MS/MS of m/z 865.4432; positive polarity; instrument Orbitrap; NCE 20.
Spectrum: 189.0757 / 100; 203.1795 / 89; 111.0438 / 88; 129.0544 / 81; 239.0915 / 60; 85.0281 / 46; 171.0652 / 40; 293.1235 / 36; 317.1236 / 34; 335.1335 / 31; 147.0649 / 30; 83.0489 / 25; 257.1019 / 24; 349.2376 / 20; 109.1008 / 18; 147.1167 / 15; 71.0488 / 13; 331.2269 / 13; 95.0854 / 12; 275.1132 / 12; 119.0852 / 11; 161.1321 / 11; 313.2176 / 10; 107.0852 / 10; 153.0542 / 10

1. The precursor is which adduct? [M+H]+
2. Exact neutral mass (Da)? 864.4355
3. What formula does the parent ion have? C41H69O19+
4. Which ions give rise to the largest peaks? 203.1795 C15H23+; 189.0757 C8H13O5+; 111.0438 C6H7O2+
5. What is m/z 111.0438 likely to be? C6H7O2+
6. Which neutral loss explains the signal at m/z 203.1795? C26H46O19
7. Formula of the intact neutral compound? C41H68O19
8. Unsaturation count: 8
9. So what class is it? Lipids and lipid-like molecules > Prenol lipids > Terpene glycosides
10. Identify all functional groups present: ester; alcohol
11. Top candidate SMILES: C=CC(C)(O)CCC=C(C)CCC=C(C)COC1OC(C)C(OC2OC(C)C(OC3OC(C)C(OC4OC(C)C(OC(C)=O)C(O)C4O)C(O)C3O)C(O)C2O)C(O)C1O
